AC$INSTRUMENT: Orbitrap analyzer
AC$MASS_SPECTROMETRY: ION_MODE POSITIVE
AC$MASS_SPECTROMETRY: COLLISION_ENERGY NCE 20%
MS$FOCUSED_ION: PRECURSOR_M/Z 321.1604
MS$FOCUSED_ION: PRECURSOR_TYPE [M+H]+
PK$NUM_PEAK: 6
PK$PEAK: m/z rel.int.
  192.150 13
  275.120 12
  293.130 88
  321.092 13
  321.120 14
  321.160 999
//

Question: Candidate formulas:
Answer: C13H20N8S (-0.1 ppm), C14H26Cl2N4 (-1.0 ppm), C20H20N2O2 (+2.0 ppm), C10H18F2N8O2 (+3.3 ppm); 20 CHNOPSFCl formulas within 5 ppm
Question: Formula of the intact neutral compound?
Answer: C20H20N2O2
Question: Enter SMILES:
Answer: c1cc(C(=O)Nc2cccc3ncccc23)ccc1OCC(C)C
